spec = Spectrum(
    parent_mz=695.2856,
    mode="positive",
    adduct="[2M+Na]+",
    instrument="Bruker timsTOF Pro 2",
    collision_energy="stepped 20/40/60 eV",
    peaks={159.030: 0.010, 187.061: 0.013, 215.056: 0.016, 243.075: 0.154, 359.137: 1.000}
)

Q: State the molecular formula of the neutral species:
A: C20H20N2O3
Q: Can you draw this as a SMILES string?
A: COC(=O)c1cccc(C(=O)N(C2CC2)C2CCc3ccccc32)n1
Q: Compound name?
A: methyl 6-[cyclopropyl(2,3-dihydro-1H-inden-1-yl)carbamoyl]pyridine-2-carboxylate
